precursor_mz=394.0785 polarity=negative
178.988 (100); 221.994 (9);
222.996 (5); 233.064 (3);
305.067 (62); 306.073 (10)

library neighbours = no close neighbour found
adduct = [M+HCOO]-
formula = C14H15ClF3N3O2
fragments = 305.067 C13H13ClF3N2O-; 221.994 C8H4ClF3NO-; 178.988 C7H3ClF3-
smiles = NC(=O)NC1CCN(C(=O)c2cc(Cl)cc(C(F)(F)F)c2)CC1
instrument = Bruker timsTOF Pro 2
collision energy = 40 eV
ccs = 187.7
